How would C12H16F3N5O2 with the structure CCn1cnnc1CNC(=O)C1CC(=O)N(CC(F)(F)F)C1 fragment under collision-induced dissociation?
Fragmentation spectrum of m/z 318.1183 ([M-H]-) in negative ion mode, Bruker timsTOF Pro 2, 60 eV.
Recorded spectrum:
#m/z,Abundance,assignment
93.020,4,C3HN4-
94.028,4,C5H4NO-
97.052,6,C3H5N4-
97.054,3,
98.026,100,C4H4NO2-
108.058,4,
110.025,22,C5H4NO2-
151.063,2,C6H7N4O-
CCS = 169.8
